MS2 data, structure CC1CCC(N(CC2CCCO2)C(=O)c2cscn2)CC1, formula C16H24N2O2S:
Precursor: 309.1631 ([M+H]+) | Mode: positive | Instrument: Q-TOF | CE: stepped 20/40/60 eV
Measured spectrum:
309.1639   29 = C16H25N2O2S+, 215.0672   5, 213.0700   100 = C9H13N2O2S+, 195.0592   9 = C9H11N2OS+, 141.0122   5 = C5H5N2OS+, 129.0121   32 = C4H5N2OS+, 111.9855   72 = C4H2NOS+, 97.1014   2 = C7H13+, 85.0649   16 = C5H9O+, 83.9903   5 = C3H2NS+, 67.0544   4 = C5H7+
CCS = 172.0
